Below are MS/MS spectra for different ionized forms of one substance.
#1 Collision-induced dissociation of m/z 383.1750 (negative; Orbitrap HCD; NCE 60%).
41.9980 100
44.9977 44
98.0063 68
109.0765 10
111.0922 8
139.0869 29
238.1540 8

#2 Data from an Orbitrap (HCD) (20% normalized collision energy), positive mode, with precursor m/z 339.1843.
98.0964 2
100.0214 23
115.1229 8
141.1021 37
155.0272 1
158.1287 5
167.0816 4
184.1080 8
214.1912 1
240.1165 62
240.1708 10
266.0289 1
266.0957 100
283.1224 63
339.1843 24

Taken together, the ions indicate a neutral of 338.1768 from 383.1750 as [M+HCOO]-, 338.1770 from 339.1843 as [M+H]+.
What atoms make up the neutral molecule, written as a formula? C16H26N4O2S. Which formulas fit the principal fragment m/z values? from the [M+HCOO]- precursor, 139.0869 C7H11N2O-; 111.0922 C6H11N2-; 109.0765 C6H9N2-; 98.0063 C4H4NS-; 41.9980 CNO-. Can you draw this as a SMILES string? CC(C)(C)NC(=O)N1CCC(CNC(=O)Nc2cccs2)CC1.
